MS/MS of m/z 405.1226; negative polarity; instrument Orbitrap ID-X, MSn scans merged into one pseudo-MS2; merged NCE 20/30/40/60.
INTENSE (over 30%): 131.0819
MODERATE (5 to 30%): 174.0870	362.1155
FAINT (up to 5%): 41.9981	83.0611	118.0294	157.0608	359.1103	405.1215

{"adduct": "[M-H]-", "neutral_mass": "406.1311", "precursor_ion": "C18H21N4O5S-", "fragments": "362.1155 C17H20N3O4S-; 174.0870 C6H12N3O3-; 131.0819 C5H11N2O2-", "neutral_losses": "CHNO (isocyanic acid) to 362.1155", "formula": "C18H22N4O5S", "rdbe": "10", "groups": "carboxylic acid, amide, methoxy, urea, benzene ring, thiazole", "smiles": "COc1ccccc1-c1nc(CC(=O)NC(CCCNC(N)=O)C(=O)O)cs1"}
